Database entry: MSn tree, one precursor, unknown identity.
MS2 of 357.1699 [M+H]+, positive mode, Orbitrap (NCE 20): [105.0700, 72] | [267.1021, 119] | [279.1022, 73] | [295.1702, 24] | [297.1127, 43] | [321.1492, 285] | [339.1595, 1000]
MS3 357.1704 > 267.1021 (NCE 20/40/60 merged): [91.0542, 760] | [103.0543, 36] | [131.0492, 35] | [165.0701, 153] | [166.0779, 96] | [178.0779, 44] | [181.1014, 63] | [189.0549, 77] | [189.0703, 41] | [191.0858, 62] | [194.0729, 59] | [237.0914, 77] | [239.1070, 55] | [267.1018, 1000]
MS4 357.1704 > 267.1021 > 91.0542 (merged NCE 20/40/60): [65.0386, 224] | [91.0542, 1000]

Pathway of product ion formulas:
C21H25O5+ -(C4H10O2)-> C17H15O3+ -(C10H8O3)-> C7H7+
FORMULA	C21H24O5
SMILES	CC(C)(O)C1Cc2c(OC)cc(CCc3ccccc3)c(C(=O)O)c2O1
